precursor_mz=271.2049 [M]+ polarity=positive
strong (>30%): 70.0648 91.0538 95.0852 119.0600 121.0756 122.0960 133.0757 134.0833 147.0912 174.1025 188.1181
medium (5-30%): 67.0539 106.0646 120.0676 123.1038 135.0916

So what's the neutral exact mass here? 271.2048. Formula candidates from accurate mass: C14H26FN3O (-2.0 ppm), C17H25N3 (+2.2 ppm), C7H23F2N9 (+3.7 ppm), C16H30ClN (-4.5 ppm). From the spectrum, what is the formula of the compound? C17H25N3. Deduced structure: Nc1ccc(N2CCN(C3CC4CCC3C4)CC2)cc1. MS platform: Orbitrap ID-X. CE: NCE 60.
